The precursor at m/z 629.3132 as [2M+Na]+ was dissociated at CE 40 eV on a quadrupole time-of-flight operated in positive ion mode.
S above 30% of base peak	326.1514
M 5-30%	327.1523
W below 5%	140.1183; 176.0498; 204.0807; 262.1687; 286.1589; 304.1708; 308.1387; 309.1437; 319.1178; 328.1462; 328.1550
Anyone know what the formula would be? C13H25N3O3S. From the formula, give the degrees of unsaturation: 3. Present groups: alcohol, sulfonamide, imidazole. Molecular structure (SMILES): Cc1nc(S(=O)(=O)NCC(C)(O)CCC(C)C)cn1C. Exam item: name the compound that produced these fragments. N-(2-hydroxy-2,5-dimethylhexyl)-1,2-dimethyl-1H-imidazole-4-sulfonamide.
